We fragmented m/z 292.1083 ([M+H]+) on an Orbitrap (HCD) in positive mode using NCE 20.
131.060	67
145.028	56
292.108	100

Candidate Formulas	C17H13N3O2 (+0.8 ppm), C12H16F3N3S (-2.3 ppm), C14H17ClF3N (+3.0 ppm), C9H17N5O4S (+3.1 ppm), C6H16ClF2N7O2 (-4.1 ppm); 17 CHNOPSFCl formulas within 5 ppm
Formula	C17H13N3O2
Smiles	O=C(NCc1nc2ccccc2[nH]1)c1coc2ccccc12
